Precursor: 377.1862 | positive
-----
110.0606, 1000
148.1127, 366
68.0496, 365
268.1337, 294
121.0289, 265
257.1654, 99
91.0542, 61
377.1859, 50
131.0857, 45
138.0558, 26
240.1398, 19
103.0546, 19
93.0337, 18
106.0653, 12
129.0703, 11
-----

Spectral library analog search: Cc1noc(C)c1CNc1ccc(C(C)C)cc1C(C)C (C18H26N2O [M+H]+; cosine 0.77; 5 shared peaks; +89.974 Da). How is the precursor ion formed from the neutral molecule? [M+H]+. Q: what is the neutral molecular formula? C23H24N2O3. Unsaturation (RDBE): 13. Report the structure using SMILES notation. Cc1noc(C)c1COc1ccccc1C(=O)NCC1(c2ccccc2)CC1. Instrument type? Bruker timsTOF Pro 2. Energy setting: 20/40/60 eV combined. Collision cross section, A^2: 190.7.
